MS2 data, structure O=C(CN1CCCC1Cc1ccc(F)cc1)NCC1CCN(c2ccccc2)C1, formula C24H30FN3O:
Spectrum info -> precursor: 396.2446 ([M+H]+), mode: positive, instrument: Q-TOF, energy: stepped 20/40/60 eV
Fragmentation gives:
109.045:21 158.097:4 160.113:3 177.140:3 192.119:99 220.114:6 396.245:100
CCS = 191.9
